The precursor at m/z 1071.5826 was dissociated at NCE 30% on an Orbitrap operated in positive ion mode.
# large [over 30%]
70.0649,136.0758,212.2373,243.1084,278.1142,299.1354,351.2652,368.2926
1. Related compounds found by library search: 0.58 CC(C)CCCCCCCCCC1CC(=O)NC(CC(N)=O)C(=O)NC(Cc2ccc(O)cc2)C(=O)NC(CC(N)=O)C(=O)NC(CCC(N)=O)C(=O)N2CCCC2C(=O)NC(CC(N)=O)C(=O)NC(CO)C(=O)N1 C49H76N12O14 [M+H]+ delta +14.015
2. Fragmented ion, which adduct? [M+H]+
3. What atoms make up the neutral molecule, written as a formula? C50H78N12O14
4. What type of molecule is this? Organic acids and derivatives > Peptidomimetics > Hybrid peptides
5. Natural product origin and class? Amino acids and Peptides; Oligopeptides; Cyclic peptides
6. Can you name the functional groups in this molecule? amide, lactam, phenol, alcohol, benzene ring, pyrrolidine, long alkyl chain
7. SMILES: CC(C)CCCCCCCCCCC1CC(=O)NC(CC(N)=O)C(=O)NC(Cc2ccc(O)cc2)C(=O)NC(CC(N)=O)C(=O)NC(CCC(N)=O)C(=O)N2CCCC2C(=O)NC(CC(N)=O)C(=O)NC(CO)C(=O)N1
8. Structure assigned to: Iturin A6
